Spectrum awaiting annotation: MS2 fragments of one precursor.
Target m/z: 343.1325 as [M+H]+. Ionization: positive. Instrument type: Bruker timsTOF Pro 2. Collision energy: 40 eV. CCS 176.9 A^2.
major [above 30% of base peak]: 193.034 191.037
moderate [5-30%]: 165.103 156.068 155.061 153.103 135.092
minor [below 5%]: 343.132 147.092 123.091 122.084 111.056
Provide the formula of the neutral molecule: C18H19ClN4O
Which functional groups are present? aniline nitrogen, benzene ring, pyridine, imidazole, aryl chloride
Give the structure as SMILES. c1(Cl)cccc2c(NCC3CCOC3c3nccn3C)ccnc12
